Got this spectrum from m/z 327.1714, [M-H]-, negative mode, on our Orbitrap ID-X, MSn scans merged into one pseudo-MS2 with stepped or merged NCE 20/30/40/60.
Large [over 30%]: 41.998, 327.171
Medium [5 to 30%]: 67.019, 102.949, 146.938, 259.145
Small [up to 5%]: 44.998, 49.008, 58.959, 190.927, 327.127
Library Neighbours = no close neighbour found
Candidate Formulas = C19H24N2O3 (0.0 ppm), C16H28ClF3O (+1.8 ppm), C12H21FN8O2 (+4.7 ppm); 18 CHNOPSFCl formulas within 5 ppm
Formula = C19H24N2O3
Fragments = 259.145 C15H19N2O2-; 67.019 C4H3O-; 41.998 CNO-
Groups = amide; benzene ring; furan
Smiles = CC(C)(C)c1ccc(C(=O)NCCCNC(=O)c2ccco2)cc1
